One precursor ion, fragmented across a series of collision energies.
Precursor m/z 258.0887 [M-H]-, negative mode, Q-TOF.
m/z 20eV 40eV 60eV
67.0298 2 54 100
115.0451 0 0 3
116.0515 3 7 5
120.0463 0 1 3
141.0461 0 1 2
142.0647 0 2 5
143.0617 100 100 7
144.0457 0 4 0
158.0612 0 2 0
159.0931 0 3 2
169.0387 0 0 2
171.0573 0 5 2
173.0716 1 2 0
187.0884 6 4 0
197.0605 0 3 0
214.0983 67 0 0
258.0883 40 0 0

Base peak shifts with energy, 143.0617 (C9H7N2-) first, then 67.0298 (C3H3N2-) at the top of the ramp.
Exercise: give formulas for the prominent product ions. 214.0983 C12H12N3O-, 143.0617 C9H7N2-, 67.0298 C3H3N2-. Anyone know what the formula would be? C13H13N3O3. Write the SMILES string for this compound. CC(NC(=O)c1cccc(-n2cccn2)c1)C(=O)O.
